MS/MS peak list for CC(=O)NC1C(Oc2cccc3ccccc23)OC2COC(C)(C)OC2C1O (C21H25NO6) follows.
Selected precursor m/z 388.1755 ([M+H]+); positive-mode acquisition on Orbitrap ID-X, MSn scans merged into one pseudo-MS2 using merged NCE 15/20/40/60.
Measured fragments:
mz  norm. int.  annotation
43.0178  164  C2H3O+
84.0442  384  C4H6NO+
98.0599  245  C5H8NO+
101.0597  640  C5H9O2+
126.0548  503  C6H8NO2+
168.0656  288  C8H10NO3+
226.1074  383  C11H16NO4+
244.1178  1000  C11H18NO5+
